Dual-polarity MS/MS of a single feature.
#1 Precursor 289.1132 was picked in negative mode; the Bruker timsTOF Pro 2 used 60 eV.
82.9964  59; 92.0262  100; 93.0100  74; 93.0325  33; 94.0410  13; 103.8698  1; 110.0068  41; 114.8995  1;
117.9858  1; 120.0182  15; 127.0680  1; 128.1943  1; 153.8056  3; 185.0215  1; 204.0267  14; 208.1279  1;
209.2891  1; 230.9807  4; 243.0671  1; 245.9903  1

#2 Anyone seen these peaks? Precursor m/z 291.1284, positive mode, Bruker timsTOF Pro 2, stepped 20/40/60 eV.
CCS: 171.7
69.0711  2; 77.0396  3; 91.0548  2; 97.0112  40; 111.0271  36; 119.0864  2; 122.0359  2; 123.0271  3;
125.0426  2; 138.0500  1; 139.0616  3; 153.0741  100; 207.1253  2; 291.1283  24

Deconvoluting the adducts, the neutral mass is 290.1205 from 289.1132 as [M-H]-; 290.1211 from 291.1284 as [M+H]+.
MolecularFormula:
C14H18N4OS
Fragment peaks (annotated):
from the [M+H]+ precursor, 153.0741 C9H13S+, 97.0112 C5H5S+
Annotation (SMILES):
CC(C)(C)C(NC(=O)c1cncnc1N)c1cccs1
